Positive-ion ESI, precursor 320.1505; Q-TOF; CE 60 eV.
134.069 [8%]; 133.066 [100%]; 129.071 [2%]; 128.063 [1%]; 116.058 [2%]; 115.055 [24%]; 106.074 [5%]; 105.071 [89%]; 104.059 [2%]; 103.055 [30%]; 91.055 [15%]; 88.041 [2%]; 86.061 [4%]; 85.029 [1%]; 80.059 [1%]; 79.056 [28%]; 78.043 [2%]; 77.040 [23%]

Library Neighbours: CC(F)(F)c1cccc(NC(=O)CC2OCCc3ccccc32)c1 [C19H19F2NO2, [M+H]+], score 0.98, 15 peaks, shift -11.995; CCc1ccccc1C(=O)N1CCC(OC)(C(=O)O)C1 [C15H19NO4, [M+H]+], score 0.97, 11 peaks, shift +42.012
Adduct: [M+H]+
Candidate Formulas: C11H23F2NO7 (-3.2 ppm), C17H21NO5 (+3.9 ppm), C16H22N3O2P (-5.5 ppm), C17H22ClN3O (-6.0 ppm), C14H25NO5S (-6.6 ppm); 34 CHNOPSFCl formulas within 10 ppm
Formula: C17H21NO5
Fragments: 133.066 C9H9O+; 105.071 C8H9+; 103.055 C8H7+
Smiles: O=C(O)CC1CN(C(=O)CC2OCCc3ccccc32)CCO1
